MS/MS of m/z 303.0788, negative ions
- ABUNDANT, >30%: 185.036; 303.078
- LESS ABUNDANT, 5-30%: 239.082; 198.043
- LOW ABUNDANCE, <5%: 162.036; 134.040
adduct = [M-H]-
candidate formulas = C15H13FN2O4 (+0.5 ppm), C11H18ClN4O2P (+1.6 ppm), C9H18ClFN2O6 (+7.7 ppm), C23H12O (-9.0 ppm); 63 CHNOPSFCl formulas within 10 ppm
formula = C15H13FN2O4
precursor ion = C15H12FN2O4-
fragments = 239.082 C14H11N2O2-, 198.043 C11H6N2O2-, 185.036 C10H5N2O2-
groups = carboxylic acid; amide; benzene ring; pyrrolidine; aryl fluoride
smiles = O=C(O)C1CCN(C(=O)c2ncoc2-c2ccccc2F)C1
instrument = Bruker timsTOF Pro 2
collision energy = 20 eV
ccs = 177.1
